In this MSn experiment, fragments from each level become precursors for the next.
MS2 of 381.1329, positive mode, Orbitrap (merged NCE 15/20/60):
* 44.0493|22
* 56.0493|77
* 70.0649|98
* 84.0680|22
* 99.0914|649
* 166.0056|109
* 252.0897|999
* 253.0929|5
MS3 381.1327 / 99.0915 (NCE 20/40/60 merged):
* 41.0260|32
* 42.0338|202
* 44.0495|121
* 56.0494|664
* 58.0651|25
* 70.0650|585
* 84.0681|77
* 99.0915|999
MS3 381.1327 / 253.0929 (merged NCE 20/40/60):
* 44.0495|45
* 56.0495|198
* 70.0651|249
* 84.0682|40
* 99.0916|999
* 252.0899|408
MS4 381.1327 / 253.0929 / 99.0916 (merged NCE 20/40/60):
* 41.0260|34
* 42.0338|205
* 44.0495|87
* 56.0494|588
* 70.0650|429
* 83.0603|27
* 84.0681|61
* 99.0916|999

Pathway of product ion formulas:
C17H22ClN4O4+, minus C12H11ClN2O4 gives C5H11N2+
adduct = [M+H]+
formula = C17H21ClN4O4
smiles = CCOC(=O)CNC(=O)N1CCN(Cc2nc3ccc(Cl)cc3o2)CC1
name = ETHYL 2-({4-[(6-CHLORO-1,3-BENZOXAZOL-2-YL)METHYL]PIPERAZINE-1-CARBONYL}AMINO)ACETATE
